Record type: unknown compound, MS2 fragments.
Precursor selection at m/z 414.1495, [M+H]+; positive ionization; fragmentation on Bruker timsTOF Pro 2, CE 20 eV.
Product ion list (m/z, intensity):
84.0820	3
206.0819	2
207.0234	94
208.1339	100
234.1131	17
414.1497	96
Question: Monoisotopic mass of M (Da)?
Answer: 413.1409
Question: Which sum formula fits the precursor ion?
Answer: C21H24N3O4S+
Question: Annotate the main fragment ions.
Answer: 234.1131 C13H16NO3+, 208.1339 C12H18NO2+, 84.0820 C5H10N+
Question: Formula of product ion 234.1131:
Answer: C13H16NO3+
Question: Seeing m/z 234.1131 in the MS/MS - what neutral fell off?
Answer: C8H8N2OS
Question: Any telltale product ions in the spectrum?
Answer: 84.0820 = tetrahydropyridinium (piperidine type)
Question: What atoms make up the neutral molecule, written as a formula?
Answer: C21H23N3O4S
Question: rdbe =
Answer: 12
Question: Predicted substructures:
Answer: methoxy, urea, benzene ring, piperidine, thiazole
Question: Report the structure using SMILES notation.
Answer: COc1ccc(OC2CCN(C(=O)Nc3nc4c(OC)cccc4s3)CC2)cc1
